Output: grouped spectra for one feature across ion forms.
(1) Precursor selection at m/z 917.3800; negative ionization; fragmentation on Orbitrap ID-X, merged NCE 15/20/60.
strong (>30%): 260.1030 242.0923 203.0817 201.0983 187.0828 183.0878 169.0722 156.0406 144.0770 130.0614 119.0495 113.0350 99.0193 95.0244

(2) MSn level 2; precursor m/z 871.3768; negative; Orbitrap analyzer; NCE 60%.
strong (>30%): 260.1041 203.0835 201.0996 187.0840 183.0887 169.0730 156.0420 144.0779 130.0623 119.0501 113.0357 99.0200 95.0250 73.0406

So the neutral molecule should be 872.3818 from 917.3800 as [M+HCOO]-, 872.3841 from 871.3768 as [M-H]-.
formula: C42H52N10O11
fragments: from the [M-H]- precursor, 201.0996 C7H13N4O3-; 183.0887 C7H11N4O2-; 144.0779 C5H10N3O2-; 99.0200 C3H3N2O2-; 73.0406 C2H5N2O-
name: Leucokinin VIII
smiles: CC(NC(=O)CN)C(=O)NC(CO)C(=O)NC(Cc1ccccc1)C(=O)NC(Cc1ccc(O)cc1)C(=O)NC(CO)C(=O)NC(Cc1c[nH]c2ccccc12)C(=O)NCC(N)=O
